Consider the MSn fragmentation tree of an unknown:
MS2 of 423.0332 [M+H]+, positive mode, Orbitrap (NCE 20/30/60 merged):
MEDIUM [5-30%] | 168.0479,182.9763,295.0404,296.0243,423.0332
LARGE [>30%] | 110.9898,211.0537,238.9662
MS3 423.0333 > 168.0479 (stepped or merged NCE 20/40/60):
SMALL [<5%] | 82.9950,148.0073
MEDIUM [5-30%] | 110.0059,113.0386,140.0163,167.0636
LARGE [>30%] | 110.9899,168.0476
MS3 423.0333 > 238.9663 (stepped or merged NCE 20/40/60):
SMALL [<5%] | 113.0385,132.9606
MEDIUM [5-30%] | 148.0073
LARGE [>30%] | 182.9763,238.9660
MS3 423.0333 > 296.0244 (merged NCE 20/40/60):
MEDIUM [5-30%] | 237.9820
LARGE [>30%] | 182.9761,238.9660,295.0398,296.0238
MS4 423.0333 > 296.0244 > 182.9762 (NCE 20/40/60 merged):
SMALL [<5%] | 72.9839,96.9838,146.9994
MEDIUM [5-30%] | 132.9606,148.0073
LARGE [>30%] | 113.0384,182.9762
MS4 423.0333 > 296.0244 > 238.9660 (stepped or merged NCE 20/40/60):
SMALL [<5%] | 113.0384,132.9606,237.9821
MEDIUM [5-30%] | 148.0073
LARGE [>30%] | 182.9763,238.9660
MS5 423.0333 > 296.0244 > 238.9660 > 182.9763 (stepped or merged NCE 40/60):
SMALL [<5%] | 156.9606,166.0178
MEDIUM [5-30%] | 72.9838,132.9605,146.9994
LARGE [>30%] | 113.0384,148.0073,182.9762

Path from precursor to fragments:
C19H17Cl2N2O3S+ -(C11H7Cl2NO2)-> C8H10NOS+
C19H17Cl2N2O3S+ -(C8H12N2OS)-> C11H5Cl2O2+
C19H17Cl2N2O3S+ -(C5H5NOS)-> C14H12Cl2NO2+ -(C5H7NO2)-> C9H5Cl2+
C19H17Cl2N2O3S+ -(C5H5NOS)-> C14H12Cl2NO2+ -(C3H7N)-> C11H5Cl2O2+ -(C2O2)-> C9H5Cl2+
Question: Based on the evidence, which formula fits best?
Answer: C19H16Cl2N2O3S
Question: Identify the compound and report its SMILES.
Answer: O=C(NCCCNC(=O)c1cccs1)c1ccc(-c2ccc(Cl)c(Cl)c2)o1
Question: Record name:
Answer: 5-(3,4-dichlorophenyl)-N-{3-[(thiophen-2-ylcarbonyl)amino]propyl}furan-2-carboxamide
